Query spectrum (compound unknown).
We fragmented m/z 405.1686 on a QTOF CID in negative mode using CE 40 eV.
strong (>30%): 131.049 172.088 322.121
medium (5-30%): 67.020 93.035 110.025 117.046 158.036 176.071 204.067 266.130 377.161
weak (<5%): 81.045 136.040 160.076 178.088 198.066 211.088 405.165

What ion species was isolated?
[M-H]-
Which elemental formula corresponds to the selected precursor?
C21H21N6O3-
Peak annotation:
204.067 C11H10NO3-; 131.049 C9H7O-; 117.046 C7H5N2-; 110.025 C5H4NO2-; 67.020 C4H3O-
The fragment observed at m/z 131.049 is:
C9H7O-
State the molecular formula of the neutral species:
C21H22N6O3
What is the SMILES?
N1(C(=O)c2ccco2)CCC(C(=O)Nc2cccc(-c3nnnn3C3CC3)c2)CC1
